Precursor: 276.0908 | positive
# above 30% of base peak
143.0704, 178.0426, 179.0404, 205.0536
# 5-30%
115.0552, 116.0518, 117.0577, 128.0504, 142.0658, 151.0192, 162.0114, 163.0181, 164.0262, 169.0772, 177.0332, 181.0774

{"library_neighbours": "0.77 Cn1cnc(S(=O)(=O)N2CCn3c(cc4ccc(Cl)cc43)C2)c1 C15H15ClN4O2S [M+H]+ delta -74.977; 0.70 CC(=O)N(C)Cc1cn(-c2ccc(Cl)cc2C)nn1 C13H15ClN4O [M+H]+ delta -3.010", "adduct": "[M+H]+", "formula": "C14H14ClN3O", "fragments": "205.0536 C11H10ClN2+, 164.0262 C9H7ClN+, 162.0114 C9H5ClN+, 128.0504 C9H6N+", "smiles": "CN1CCC(Nc2ccnc3ccc(Cl)cc23)C1=O", "instrument": "Bruker timsTOF Pro 2", "collision_energy": "60 eV"}
